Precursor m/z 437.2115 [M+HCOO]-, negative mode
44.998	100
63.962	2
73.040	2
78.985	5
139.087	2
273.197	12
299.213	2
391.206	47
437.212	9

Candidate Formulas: C21H32N2O3S (-0.2 ppm), C20H34ClFO4 (+0.8 ppm), C11H30F2N8O3S (+0.8 ppm), C23H33ClO3 (+3.8 ppm); 31 CHNOPSFCl formulas within 5 ppm
Formula: C21H32N2O3S
Rdbe: 7
Groups: amide; sulfone; tertiary amine; benzene ring
Smiles: CC(C)(C)c1ccc(C2(NC(=O)CN3CCS(=O)(=O)CC3)CCCC2)cc1
Name: N-[1-(4-tert-butylphenyl)cyclopentyl]-2-(1,1-dioxo-1lambda6-thiomorpholin-4-yl)acetamide
Instrument: Orbitrap ID-X
Collision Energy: stepped or merged NCE 15/20/60
